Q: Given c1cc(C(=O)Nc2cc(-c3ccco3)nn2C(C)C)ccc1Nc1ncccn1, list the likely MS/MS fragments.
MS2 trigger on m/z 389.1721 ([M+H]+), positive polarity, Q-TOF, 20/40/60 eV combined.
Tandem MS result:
| mz | abundance | label |
| :-: | :-: | :-: |
| 143.061 | 4 | C9H7N2+ |
| 170.072 | 47 | C10H8N3+ |
| 172.088 | 24 | C10H10N3+ |
| 198.067 | 100 | C11H8N3O+ |
| 329.115 | 10 | C18H13N6O+ |
| 347.126 | 43 | C18H15N6O2+ |
| 389.173 | 38 | C21H21N6O2+ |
